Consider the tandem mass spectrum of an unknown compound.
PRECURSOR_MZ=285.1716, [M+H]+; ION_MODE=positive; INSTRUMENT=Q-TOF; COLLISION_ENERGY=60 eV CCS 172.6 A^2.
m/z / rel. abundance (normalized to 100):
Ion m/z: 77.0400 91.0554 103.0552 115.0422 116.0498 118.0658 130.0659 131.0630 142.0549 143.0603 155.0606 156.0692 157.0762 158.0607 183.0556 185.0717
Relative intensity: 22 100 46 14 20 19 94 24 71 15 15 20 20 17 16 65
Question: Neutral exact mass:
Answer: 284.1637
Question: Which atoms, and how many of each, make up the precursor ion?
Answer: C16H21N4O+
Question: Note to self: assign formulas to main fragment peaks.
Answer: 185.0717 C11H9N2O+, 183.0556 C11H7N2O+, 157.0762 C10H9N2+, 156.0692 C10H8N2+, 155.0606 C10H7N2+, 142.0549 C9H6N2+, 91.0554 C7H7+, 77.0400 C6H5+
Question: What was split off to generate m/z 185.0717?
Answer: C5H12N2
Question: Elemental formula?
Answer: C16H20N4O
Question: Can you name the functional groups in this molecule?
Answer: amide; primary amine; benzene ring; piperidine; pyrazole
Question: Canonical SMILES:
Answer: Cc1ccccc1-n1cc(C(=O)N2CCC(N)CC2)cn1
